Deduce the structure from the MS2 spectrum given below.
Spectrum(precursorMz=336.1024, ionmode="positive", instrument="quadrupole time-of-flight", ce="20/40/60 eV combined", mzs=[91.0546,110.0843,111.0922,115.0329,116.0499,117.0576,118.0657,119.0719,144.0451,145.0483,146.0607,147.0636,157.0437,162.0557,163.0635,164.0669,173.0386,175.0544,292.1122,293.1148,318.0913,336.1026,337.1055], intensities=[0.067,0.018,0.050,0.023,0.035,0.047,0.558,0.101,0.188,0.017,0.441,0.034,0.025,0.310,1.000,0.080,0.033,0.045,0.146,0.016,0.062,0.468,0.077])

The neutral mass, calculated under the [M+H]+ assumption, is 336.1024 - 1.0073 = 335.0951 Da.
10 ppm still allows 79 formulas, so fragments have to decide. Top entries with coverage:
C10H12F3N7O3 -0.7 ppm, 83%
C14H15FN5O2P +1.1 ppm, 83%
C13H11F2N7O2 +2.7 ppm, 89%
C15H17N3O4S +3.4 ppm, 93%
Best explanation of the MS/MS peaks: C15H17N3O4S (+3.4 ppm, RDBE 9).
Fragment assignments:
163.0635 C9H9NO2+, loss of C6H9N2O2S
162.0557 C9H8NO2+, loss of C6H10N2O2S
146.0607 C9H8NO+, loss of C6H10N2O3S
144.0451 C9H6NO+, loss of C6H12N2O3S
118.0657 C8H8N+, loss of C7H10N2O4S
Possible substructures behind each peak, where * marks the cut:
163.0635 *N1CCc2cc(C(=O)O)ccc21
162.0557 *N1CCc2cc(C(=O)O)ccc21
146.0607 *C(=O)c1ccc2c(c1)CCN2*
144.0451 *C(=O)c1ccc2c(c1)CCN2*
It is 1-[(1-ethyl-2-methyl-1H-imidazol-4-yl)sulfonyl]-2,3-dihydro-1H-indole-5-carboxylic acid, C15H17N3O4S; SMILES string O=C(O)c1ccc2c(c1)CCN2S(=O)(=O)c1cn(CC)c(C)n1.
